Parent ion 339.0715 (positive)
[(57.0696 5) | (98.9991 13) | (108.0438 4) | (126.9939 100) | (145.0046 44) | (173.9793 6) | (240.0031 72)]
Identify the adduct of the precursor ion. [M+H]+
Formula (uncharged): C13H14ClF3N2O3
Motif-indicating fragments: 57.0696 = butyl cation
Translate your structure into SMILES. CCC(C)NC(=O)NC1(C(F)(F)F)Oc2ccc(Cl)cc2O1
Instrument: Orbitrap ID-X
Collision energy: NCE 30%
